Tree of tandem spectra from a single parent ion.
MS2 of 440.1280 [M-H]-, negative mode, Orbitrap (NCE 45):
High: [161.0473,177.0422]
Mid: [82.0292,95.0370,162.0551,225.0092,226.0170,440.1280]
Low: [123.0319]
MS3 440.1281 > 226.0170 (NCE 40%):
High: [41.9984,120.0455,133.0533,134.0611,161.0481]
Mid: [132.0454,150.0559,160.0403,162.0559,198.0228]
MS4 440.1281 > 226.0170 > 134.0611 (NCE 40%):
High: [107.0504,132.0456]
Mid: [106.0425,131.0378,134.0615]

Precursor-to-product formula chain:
C22H22N3O5S- -(C13H14N2O)-> C9H8NO4S- -(CO3S)-> C8H8NO-
Formula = C22H23N3O5S
Name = 7-{[2-(2,3-DIHYDRO-1H-INDOLE-1-CARBONYL)PYRROLIDIN-1-YL]SULFONYL}-6-METHYL-3,4-DIHYDRO-2H-1,4-BENZOXAZIN-3-ONE
Smiles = C1CCC(C(=O)N2CCc3ccccc32)N1S(=O)(=O)c1cc2c(cc1C)NC(=O)CO2
